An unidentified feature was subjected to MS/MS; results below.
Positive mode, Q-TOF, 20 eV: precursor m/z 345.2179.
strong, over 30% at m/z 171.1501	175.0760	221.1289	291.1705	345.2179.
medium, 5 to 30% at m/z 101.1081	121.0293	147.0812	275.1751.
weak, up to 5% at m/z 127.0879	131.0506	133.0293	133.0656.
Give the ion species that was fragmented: [M+H]+. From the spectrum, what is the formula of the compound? C20H28N2O3. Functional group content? amide; benzene ring. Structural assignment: CC(C)C(=O)N1CCCN(C(=O)c2ccccc2OCC2CC2)CC1.
